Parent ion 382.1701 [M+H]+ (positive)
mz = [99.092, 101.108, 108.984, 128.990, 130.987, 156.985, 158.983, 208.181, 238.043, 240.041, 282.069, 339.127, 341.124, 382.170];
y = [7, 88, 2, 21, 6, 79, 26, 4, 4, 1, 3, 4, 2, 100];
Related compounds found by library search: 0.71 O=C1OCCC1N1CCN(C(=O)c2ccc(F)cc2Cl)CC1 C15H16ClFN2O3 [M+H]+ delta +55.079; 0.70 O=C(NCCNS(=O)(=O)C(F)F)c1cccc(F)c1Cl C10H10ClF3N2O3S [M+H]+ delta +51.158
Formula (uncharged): C19H25ClFN3O2
Label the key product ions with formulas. 156.985 C7H3ClFO+; 128.990 C6H3ClF+; 101.108 C5H13N2+
What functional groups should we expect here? amide; tertiary amine; benzene ring; piperidine; piperazine; aryl fluoride; aryl chloride
Suggested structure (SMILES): CN1CCN(C(=O)CC2CCN(C(=O)c3ccc(F)c(Cl)c3)CC2)CC1
Instrument: Bruker timsTOF Pro 2
Which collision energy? 20/40/60 eV combined
Collision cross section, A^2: 185.3
